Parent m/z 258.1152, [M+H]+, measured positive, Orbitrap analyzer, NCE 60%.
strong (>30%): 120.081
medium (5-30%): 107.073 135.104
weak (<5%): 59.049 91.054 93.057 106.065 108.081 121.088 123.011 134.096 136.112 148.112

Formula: C12H19NO3S
Smiles: Cc1cccc(N(CC)CCCS(=O)(=O)O)c1
